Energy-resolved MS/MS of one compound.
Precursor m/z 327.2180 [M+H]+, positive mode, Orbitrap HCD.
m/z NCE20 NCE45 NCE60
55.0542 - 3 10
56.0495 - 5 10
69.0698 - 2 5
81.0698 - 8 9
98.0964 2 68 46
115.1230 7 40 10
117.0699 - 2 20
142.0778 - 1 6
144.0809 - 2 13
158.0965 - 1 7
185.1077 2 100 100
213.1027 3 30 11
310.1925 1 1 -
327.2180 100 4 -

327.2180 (C19H27N4O+) rules the low-energy spectrum, and 185.1077 (C12H13N2+) rules the high-energy one.
- Fragment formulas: 213.1027 C13H13N2O+, 185.1077 C12H13N2+, 144.0809 C10H10N+, 115.1230 C6H15N2+, 98.0964 C6H12N+, 55.0542 C4H7+
- MolecularFormula: C19H26N4O
- Elucidated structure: Cc1cc(C)n(-c2ccc(CC(=O)N3CC(CN)CC3C)cc2)n1
